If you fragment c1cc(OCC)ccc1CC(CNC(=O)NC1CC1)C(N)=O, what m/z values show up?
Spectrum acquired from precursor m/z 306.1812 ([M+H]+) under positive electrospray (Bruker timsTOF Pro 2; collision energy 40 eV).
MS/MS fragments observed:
<mass_to_charge>77.038 105.070 107.049 133.065 135.081 161.060 161.096 177.092 189.091</mass_to_charge>
<rel_int>3 9 91 42 100 23 5 30 28</rel_int>
<ion>"C6H5+" "C8H9+" "C7H7O+" "C9H9O+" "C9H11O+" "C10H9O2+" "C11H13O+" "C11H13O2+" "C12H13O2+"</ion>
